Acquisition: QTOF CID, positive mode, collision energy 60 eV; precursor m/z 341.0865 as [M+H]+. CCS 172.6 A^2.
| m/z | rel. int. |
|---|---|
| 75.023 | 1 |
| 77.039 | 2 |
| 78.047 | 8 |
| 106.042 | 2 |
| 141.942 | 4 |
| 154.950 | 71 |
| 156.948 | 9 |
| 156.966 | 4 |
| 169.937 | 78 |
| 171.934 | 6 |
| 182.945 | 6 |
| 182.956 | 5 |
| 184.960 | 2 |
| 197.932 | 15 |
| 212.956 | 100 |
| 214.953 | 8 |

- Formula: C15H21BrN2O2
- Which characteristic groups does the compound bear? amide; methoxy; primary amine; benzene ring; piperidine; aryl bromide
- Identified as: 1-[1-(4-bromo-2-methoxybenzoyl)piperidin-3-yl]ethan-1-amine
- Proposed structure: COc1cc(Br)ccc1C(=O)N1CCCC(C(C)N)C1
